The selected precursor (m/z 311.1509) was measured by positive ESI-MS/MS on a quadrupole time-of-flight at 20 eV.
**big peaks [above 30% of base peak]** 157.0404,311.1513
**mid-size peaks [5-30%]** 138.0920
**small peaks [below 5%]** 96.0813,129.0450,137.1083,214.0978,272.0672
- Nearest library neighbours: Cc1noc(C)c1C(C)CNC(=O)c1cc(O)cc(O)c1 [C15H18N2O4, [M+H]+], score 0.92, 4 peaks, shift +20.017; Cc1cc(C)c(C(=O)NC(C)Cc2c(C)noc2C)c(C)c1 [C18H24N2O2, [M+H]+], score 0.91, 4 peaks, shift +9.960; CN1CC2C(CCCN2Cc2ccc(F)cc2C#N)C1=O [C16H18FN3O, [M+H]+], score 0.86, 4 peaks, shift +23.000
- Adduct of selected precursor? [M+H]+
- exact_mass_neutral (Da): 310.1430
- Neutral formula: C17H18N4O2
- Determine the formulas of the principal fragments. 157.0404 C9H5N2O+, 138.0920 C8H12NO+
- Suggested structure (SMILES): Cc1noc(C)c1C(C)CNC(=O)c1ccc2nccnc2c1
- Name: N-[2-(3,5-dimethyl-1,2-oxazol-4-yl)propyl]quinoxaline-6-carboxamide
